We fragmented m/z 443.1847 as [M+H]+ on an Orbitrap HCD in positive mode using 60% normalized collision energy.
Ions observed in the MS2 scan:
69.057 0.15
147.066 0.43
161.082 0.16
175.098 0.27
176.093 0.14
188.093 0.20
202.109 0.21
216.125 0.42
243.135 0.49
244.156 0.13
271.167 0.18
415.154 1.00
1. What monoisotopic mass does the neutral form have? 442.1787
2. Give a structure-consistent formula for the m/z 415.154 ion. C19H23N6O3S+
3. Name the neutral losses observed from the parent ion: C2H4 (ethylene) to 415.154
4. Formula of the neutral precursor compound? C21H26N6O3S
5. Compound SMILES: COc1ccccc1S(=O)(=O)N1CCCN(c2ccc3nnc(C4CCC4)n3n2)CC1
